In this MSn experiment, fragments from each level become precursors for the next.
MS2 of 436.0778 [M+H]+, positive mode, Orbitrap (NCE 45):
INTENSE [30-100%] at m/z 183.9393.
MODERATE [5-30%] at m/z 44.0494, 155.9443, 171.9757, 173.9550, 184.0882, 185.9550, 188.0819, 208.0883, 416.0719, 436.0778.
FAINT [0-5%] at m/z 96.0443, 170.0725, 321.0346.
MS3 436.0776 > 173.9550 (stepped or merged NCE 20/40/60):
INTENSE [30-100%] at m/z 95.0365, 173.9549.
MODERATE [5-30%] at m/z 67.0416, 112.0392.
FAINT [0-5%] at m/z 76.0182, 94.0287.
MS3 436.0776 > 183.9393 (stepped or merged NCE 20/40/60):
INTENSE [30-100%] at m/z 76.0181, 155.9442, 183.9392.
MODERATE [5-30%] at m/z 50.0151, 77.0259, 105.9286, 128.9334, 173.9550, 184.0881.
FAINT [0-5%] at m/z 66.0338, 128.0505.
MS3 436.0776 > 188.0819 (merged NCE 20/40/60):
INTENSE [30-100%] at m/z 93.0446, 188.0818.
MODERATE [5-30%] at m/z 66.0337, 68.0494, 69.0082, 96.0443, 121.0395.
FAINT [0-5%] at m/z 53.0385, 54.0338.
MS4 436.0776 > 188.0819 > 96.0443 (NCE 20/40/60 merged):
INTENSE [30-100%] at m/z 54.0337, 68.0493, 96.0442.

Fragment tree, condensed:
C18H20BrFN5O2+ -(C12H17FN4O)-> C6H3BrNO+
C18H20BrFN5O2+ -(C8H10BrFN2O)-> C10H10N3O+ -(C5H4N2)-> C5H6NO+
Identify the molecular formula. C18H19BrFN5O2. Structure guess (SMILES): N1(C(=O)c2cncc(Br)c2)CC2CN(c3nc(CC)c(F)c(=O)[nH]3)CC2C1.
